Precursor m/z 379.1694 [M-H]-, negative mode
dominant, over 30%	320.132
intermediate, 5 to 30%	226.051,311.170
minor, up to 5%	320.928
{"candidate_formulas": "C19H28N2O4S (-0.8 ppm), C16H29FN2O5S (-3.8 ppm), C15H29F4O4P (+7.1 ppm), C13H26FN6O4P (+7.8 ppm), C12H28F3N4O4P (-8.8 ppm); 81 CHNOPSFCl formulas within 10 ppm", "formula": "C19H28N2O4S", "fragments": "320.132 C17H22NO3S-", "smiles": "C1CCCC(C(CC(N)=O)NS(=O)(=O)c2cccc3c2OC(C)(C)C3)C1", "name": "3-cyclohexyl-3-(2,2-dimethyl-2,3-dihydro-1-benzofuran-7-sulfonamido)propanamide", "instrument": "Bruker timsTOF Pro 2", "collision_energy": "40 eV", "ccs": "198.9"}
